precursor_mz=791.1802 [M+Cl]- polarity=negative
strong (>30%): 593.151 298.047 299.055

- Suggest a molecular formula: C33H40O20
- Which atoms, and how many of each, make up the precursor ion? C33H40ClO20-
- Main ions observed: 593.151 C27H29O15-
- Ring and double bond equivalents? 14
- NPClassifier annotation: Shikimates and Phenylpropanoids > Flavonoids
- Assigned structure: COc1cc(O)c2c(=O)c(OC3OC(CO)C(O)C(O)C3OC3OCC(O)(CO)C3O)c(-c3ccc(OC4OC(CO)C(O)C(O)C4O)cc3)oc2c1
- Name: Complanatoside b
- MS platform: Orbitrap ID-X
- Energy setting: NCE 30%
